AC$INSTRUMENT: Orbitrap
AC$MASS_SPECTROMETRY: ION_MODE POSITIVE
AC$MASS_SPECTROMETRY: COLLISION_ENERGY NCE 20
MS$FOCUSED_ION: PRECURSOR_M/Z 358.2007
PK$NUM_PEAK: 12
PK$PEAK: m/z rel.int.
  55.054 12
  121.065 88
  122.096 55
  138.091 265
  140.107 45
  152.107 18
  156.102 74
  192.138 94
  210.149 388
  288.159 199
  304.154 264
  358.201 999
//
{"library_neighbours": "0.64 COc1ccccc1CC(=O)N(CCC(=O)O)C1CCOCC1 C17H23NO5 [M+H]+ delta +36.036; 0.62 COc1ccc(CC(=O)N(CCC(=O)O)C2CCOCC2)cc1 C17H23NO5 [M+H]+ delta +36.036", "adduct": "[M]+", "formula": "C21H28NO4+", "class": "Hydroxy acids and derivatives / Beta hydroxy acids and derivatives", "groups": "ester; alcohol; quaternary ammonium; benzene ring; piperidine; morpholine; pyrrolidine", "smiles": "O(C(=O)C(CO)c1ccccc1)C1CC2C3OC3C(C1)[N+]2(C)CC1CC1", "name": "cimetropium"}
